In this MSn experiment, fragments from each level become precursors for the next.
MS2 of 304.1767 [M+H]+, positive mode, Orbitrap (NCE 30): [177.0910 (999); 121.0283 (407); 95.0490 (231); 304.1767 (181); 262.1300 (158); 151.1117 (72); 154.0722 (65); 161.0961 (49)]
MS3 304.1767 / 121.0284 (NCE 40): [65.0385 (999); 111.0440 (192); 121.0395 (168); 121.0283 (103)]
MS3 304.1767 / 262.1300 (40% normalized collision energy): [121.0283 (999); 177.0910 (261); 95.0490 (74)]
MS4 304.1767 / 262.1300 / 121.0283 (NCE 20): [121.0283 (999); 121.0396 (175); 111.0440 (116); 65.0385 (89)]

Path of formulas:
C15H22N5O2+, minus C8H17N5 gives C7H5O2+
C15H22N5O2+, minus C3H6 gives C12H16N5O2+, minus C5H11N5 gives C7H5O2+
1. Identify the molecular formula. C15H21N5O2
2. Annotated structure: CCCCOc1ccc(C(=O)Nc2nnn(CCC)n2)cc1
